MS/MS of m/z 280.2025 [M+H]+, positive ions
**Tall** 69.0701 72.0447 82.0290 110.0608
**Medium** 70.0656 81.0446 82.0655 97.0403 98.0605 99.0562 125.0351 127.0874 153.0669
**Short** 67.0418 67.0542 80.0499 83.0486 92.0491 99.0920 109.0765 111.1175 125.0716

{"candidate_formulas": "C8H25N9S (-0.5 ppm), C15H25N3O2 (+2.0 ppm), C13H30NO3P (-4.0 ppm), C10H26ClN7 (+5.0 ppm); 7 CHNOPSFCl formulas within 10 ppm", "formula": "C15H25N3O2", "fragments": "127.0874 C6H11N2O+; 110.0608 C6H8NO+; 82.0290 C4H4NO+; 72.0447 C3H6NO+; 69.0701 C5H9+", "smiles": "CCc1cc(CNC(=O)NC(C)C2CCCCC2)on1", "name": "1-(1-cyclohexylethyl)-3-[(3-ethyl-1,2-oxazol-5-yl)methyl]urea", "instrument": "Bruker timsTOF Pro 2", "collision_energy": "40 eV", "ccs": "172.4"}
